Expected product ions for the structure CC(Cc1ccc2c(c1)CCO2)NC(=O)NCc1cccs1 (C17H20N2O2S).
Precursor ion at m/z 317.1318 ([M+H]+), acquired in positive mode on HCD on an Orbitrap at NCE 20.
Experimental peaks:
mz = [97.0103,133.0645,161.0958,178.1225,204.1019]
relInt = [4,3,100,5,34]
